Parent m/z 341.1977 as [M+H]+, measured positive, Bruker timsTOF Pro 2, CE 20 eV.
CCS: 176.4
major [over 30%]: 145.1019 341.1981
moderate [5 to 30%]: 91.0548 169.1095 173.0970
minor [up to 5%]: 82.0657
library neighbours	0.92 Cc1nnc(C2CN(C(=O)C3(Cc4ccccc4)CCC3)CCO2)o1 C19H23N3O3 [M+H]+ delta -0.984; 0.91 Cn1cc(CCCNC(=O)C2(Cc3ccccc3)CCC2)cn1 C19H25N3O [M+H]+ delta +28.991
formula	C19H24N4O2
fragments	169.1095 C7H13N4O+, 145.1019 C11H13+, 91.0548 C7H7+
diagnostic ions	91.0548 = benzyl/tropylium
groups	amide; alcohol; benzene ring; pyrrolidine
smiles	O=C(N1CCC(O)(Cn2ccnn2)C1)C1(Cc2ccccc2)CCC1
